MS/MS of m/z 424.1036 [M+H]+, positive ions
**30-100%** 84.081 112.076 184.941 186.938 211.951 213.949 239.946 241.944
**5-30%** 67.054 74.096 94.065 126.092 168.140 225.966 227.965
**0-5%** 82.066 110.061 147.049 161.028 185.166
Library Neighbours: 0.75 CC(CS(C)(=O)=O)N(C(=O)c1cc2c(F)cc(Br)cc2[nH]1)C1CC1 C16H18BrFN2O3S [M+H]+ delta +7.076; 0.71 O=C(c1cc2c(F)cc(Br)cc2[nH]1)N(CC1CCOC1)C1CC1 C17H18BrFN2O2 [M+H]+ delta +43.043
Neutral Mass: 423.0958
Formula: C19H23BrFN3O2
Fragments: 239.946 C9H4BrFNO+, 211.951 C8H4BrFN+, 168.140 C10H18NO+, 126.092 C7H12NO+, 112.076 C6H10NO+, 94.065 C6H8N+, 84.081 C5H10N+, 74.096 C4H12N+
Smiles: CC(C)N(C)C(=O)C1CCN(C(=O)c2cc3c(F)cc(Br)cc3[nH]2)CC1
Instrument: Bruker timsTOF Pro 2
Collision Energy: 60 eV
Ccs: 194.8
